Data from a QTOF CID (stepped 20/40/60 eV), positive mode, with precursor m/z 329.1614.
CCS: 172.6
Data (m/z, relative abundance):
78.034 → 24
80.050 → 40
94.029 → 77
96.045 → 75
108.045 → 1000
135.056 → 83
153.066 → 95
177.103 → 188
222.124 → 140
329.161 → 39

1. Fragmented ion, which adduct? [M+H]+
2. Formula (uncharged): C17H20N4O3
3. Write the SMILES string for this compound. CNC(=O)c1cc(OC2CCN(C(=O)c3cc[nH]c3C)C2)ccn1
